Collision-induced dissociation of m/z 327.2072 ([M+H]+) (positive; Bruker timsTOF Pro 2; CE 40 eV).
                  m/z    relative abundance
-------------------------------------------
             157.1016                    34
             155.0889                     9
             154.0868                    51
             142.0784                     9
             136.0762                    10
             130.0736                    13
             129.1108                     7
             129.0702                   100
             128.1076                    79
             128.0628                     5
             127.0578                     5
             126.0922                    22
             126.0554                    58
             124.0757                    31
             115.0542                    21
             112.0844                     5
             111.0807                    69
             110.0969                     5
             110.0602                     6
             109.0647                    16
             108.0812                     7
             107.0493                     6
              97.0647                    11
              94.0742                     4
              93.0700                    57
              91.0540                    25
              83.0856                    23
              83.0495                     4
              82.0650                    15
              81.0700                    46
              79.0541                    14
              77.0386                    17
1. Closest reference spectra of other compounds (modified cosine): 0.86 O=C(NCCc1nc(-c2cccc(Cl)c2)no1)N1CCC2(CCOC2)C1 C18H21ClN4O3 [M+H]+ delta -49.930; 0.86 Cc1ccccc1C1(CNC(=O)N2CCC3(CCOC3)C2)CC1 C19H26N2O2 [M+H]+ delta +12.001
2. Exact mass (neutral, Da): 326.1994
3. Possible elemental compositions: C15H29F3N2S (-1.3 ppm), C20H26N2O2 (+1.5 ppm), C17H27FN2O3 (-2.0 ppm), C10H27FN8OS (-4.1 ppm), C13H31FN4S2 (+7.7 ppm); 27 CHNOPSFCl formulas within 10 ppm
4. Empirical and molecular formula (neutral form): C20H26N2O2
5. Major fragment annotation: 129.0702 C10H9+, 128.1076 C7H14NO+, 126.0554 C6H8NO2+, 111.0807 C7H11O+, 93.0700 C7H9+
6. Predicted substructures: urea; benzene ring; pyrrolidine
7. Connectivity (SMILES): O=C(NCC1CC12CCc1ccccc12)N1CCC2(CCOC2)C1
